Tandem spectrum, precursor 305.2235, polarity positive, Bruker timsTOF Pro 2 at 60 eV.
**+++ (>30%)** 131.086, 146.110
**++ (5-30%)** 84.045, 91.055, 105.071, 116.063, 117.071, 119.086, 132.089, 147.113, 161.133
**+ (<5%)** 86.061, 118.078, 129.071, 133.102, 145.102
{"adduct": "[M+H]+", "neutral_mass": "304.2151", "formula": "C18H28N2O2", "fragments": "161.133 C12H17+; 146.110 C11H14+; 131.086 C10H11+; 117.071 C9H9+; 91.055 C7H7+", "diagnostic_ions": "91.055 = benzyl/tropylium", "groups": "amide; secondary amine; benzene ring; morpholine", "smiles": "CC(NC(=O)CC1CNCCO1)c1ccc(C(C)(C)C)cc1", "name": "N-[1-(4-tert-butylphenyl)ethyl]-2-(morpholin-2-yl)acetamide"}
